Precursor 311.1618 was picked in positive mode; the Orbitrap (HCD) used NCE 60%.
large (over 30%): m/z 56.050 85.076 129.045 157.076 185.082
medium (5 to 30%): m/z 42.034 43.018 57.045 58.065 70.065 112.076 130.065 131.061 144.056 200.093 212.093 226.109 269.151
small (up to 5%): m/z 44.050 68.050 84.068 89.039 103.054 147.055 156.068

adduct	[M+H]+
neutral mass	310.1542
formula	C16H18N6O
rdbe	11
groups	amide; aniline nitrogen; benzene ring; piperazine
smiles	CC(=O)N1CCN(c2nn3c(C)nnc3c3ccccc23)CC1
